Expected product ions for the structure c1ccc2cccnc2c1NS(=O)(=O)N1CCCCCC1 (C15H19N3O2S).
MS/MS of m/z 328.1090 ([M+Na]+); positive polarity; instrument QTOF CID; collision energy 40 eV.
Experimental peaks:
w [up to 5%]: 78.0413; 107.0879; 111.0460; 131.0661; 147.0922; 175.0174; 206.0683; 229.0026 [C9H6N2NaO2S+]; 229.0101 | m [5 to 30%]: 107.0481 | s [over 30%]: 165.0419 [C9H6N2Na+]; 166.0510 [C9H7N2Na+]
Collision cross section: 173.9
